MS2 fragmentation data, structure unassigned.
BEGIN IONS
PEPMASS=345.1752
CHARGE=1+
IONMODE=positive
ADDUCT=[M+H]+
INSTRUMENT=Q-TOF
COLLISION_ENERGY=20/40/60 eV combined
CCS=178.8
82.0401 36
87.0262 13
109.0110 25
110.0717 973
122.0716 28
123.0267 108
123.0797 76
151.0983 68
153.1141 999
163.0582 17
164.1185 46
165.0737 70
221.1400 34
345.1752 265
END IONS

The [M+H]+ assignment implies a neutral mass of 345.1752 - 1.0073 = 344.1679 Da.
Mass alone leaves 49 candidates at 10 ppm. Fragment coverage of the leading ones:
C15H25FN4O2S -0.9 ppm, 100%
C18H24N4OS +2.4 ppm, 100%
C15H28N4OS2 -7.4 ppm, 100%
Same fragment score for C18H24N4OS and C15H28N4OS2; reported formula C18H24N4OS (error +2.4 ppm, RDBE 9).
Explained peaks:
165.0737 C10H13S+, loss of C8H12N4O
153.1141 C7H13N4+, loss of C11H12OS
151.0983 C7H11N4+, loss of C11H14OS
123.0267 C7H7S+, loss of C11H18N4O
110.0717 C5H8N3+, loss of C13H17NOS
All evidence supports C18H24N4OS with the connectivity C(c1nnc2n1CCC2)N(C)C(=O)C(Sc1ccccc1)C(C)C.
